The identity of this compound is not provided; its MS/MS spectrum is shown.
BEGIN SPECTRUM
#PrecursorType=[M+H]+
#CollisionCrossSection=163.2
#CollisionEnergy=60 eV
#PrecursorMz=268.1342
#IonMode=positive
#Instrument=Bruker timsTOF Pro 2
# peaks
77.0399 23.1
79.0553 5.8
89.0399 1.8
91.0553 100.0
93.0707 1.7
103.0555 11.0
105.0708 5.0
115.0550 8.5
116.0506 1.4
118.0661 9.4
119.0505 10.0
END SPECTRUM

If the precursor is [M+H]+, then M = 268.1342 - 1.0073 = 267.1269 Da.
17 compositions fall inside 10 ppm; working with C17H17NO2 (+3.7 ppm; RDBE 10).
Proposed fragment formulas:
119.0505 C8H7O+, loss of C9H11NO
118.0661 C8H8N+, loss of C9H10O2
115.0550 C9H7+, loss of C8H11NO2
105.0708 C8H9+, loss of C9H9NO2
103.0555 C8H7+, loss of C9H11NO2
91.0553 C7H7+, loss of C10H11NO2
79.0553 C6H7+, loss of C11H11NO2
77.0399 C6H5+, loss of C11H13NO2; phenyl
Give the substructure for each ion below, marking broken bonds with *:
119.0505 *C(=O)c1ccc(C)cc1
91.0553 *c1ccc(C)cc1
79.0553 *c1ccccc1
77.0399 *c1ccccc1
The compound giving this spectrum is 4-methyl-N-(3-phenyloxetan-3-yl)benzamide, C17H17NO2, SMILES N(C(=O)c1ccc(C)cc1)C1(c2ccccc2)COC1.
